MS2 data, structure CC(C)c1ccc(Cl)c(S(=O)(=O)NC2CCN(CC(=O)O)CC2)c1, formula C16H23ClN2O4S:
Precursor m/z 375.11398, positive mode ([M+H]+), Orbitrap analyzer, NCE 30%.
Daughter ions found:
142.08612 100
88.03913 38
96.08061 11
114.09122 9
375.11395 8
60.04429 5
329.10870 3
44.04945 2
